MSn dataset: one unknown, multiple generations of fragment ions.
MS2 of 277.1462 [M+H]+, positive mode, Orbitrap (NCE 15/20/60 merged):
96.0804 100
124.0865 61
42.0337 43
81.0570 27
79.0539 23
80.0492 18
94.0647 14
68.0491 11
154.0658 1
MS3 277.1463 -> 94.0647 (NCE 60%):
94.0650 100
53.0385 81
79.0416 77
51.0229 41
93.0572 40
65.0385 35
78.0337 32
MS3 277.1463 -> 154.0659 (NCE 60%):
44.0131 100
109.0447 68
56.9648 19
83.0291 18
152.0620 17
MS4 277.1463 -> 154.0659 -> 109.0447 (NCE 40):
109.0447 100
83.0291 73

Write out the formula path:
C14H18FN4O+ -(C6H9N3)-> C8H9FNO+ -(CH3NO)-> C7H6F+
1. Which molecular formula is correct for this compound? C14H17FN4O
2. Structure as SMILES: Cc1ccc(F)cc1C(=O)NC(C)(C)c1cn(C)nn1
